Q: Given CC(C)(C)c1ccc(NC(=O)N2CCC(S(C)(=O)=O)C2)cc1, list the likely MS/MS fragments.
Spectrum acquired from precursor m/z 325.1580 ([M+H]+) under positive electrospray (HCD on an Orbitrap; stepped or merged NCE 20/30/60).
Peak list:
**s [over 30%]** 70.065 [C4H8N+] / 150.058 [C5H12NO2S+] / 325.158 [C16H25N2O3S+]
**m [5 to 30%]** 71.073 [C4H9N+] / 194.048
**w [up to 5%]** 57.070 [C4H9+] / 69.033 [C4H5O+] / 81.000 [CH5O2S+] / 121.032 [C4H9O2S+] / 148.112 [C10H14N+] / 176.038 [C6H10NO3S+] / 176.107 [C11H14NO+] / 269.096 [C12H17N2O3S+]
